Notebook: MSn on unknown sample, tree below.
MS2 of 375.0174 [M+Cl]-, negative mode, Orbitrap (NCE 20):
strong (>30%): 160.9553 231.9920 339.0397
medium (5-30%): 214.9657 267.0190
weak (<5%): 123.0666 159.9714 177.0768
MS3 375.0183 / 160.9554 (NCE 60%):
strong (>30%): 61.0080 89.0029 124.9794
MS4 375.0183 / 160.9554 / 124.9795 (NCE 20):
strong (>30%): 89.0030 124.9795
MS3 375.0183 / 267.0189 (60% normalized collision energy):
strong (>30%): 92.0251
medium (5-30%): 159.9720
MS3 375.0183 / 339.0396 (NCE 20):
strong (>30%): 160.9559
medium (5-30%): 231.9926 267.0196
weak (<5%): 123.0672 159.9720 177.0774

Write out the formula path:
C14H14Cl3N4O2-, minus ClH gives C14H13Cl2N4O2-
What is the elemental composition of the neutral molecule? C14H14Cl2N4O2
Give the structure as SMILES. c1(Cl)ccc(Cl)cc1OC(C)C(=O)NN=Cc1ccnn1C
